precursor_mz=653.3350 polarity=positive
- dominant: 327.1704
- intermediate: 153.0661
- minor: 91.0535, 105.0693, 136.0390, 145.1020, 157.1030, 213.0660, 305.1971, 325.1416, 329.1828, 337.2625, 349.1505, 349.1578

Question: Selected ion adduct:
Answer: [2M+H]+
Question: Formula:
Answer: C19H22N2O3
Question: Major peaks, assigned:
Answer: 327.1704 C19H23N2O3+, 153.0661 C7H9N2O2+, 136.0390 C7H6NO2+
Question: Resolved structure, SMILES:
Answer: Cn1ccc(C(=O)NCC2(c3ccccc3)CCOCC2)cc1=O
Question: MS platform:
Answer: Bruker timsTOF Pro 2
Question: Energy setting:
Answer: stepped 20/40/60 eV
Question: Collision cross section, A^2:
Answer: 257.4
